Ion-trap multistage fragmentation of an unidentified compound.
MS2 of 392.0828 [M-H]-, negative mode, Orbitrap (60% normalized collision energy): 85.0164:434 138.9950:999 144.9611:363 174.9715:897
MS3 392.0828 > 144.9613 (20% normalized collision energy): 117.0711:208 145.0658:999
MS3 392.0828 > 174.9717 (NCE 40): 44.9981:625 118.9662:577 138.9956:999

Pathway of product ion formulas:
C20H20Cl2NO3- -(C14H17NO3)-> C6H3Cl2-
C20H20Cl2NO3- -(C13H15NO2)-> C7H5Cl2O-
MolecularFormula: C20H21Cl2NO3
Enter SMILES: Clc1cc(Cl)cc(C(O)C(=O)NCC2(c3ccccc3)CCOCC2)c1
